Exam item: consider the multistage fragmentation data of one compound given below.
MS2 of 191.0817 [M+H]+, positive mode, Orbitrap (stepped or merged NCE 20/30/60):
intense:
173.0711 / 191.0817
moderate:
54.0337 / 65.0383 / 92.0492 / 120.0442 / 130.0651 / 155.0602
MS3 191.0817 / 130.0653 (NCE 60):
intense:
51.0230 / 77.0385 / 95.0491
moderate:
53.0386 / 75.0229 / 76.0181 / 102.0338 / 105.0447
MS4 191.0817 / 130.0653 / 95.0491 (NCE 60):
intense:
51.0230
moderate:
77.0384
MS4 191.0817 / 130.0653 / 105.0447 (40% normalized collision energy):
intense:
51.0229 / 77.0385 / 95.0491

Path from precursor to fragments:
C10H11N2O2+, minus CH3NO2 gives C9H8N+
formula	C10H10N2O2
class	Diazanaphthalenes / Benzodiazines
np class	Alkaloids > Anthranilic acid alkaloids
smiles	CC(O)c1nc(=O)c2ccccc2[nH]1
name	Chrysogine
